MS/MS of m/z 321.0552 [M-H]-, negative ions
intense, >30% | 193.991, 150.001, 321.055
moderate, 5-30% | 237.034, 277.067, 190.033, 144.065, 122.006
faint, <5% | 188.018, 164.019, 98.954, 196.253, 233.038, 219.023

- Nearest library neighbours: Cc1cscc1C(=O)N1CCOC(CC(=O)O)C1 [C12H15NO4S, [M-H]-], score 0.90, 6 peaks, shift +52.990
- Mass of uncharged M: 322.0623
- What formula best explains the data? C14H14N2O5S
- Write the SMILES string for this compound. O=C(O)CC1CN(C(=O)c2ncoc2-c2cccs2)CCO1
- Instrument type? Bruker timsTOF Pro 2
- CE: 20 eV
- CCS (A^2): 179.1
